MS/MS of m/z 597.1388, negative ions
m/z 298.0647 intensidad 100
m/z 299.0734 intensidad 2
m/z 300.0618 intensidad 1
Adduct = [2M-H]-
Formula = C14H15ClFNO3
Fragments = 298.0647 C14H14ClFNO3-
Instrument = Bruker timsTOF Pro 2
Collision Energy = 20 eV
Ccs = 230.5
